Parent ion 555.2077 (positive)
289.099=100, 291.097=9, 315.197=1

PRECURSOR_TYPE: [2M+Na]+
Proposed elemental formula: C13H18N2O2S
What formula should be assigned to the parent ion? C26H36N4NaO4S2+
Instrument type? Bruker timsTOF Pro 2
Which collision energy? 20 eV
CCS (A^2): 229.4
